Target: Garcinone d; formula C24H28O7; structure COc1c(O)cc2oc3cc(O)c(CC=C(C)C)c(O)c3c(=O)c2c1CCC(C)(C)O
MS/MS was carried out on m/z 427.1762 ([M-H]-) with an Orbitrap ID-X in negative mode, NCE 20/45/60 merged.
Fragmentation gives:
+++ (over 30%)	339.0855 [C19H15O6-], 353.1014 [C20H17O6-], 427.1742 [C24H27O7-]
++ (5 to 30%)	283.0239 [C15H7O6-], 297.0388 [C16H9O6-], 311.0913 [C18H15O5-], 325.1072 [C19H17O5-], 369.0963, 395.1485 [C23H23O6-], 412.1507 [C23H24O7-]
+ (up to 5%)	256.0360 [C14H8O5-], 296.0324, 309.0388, 311.0539 [C17H11O6-], 354.1103 [C20H18O6-], 397.1277 [C22H21O7-]
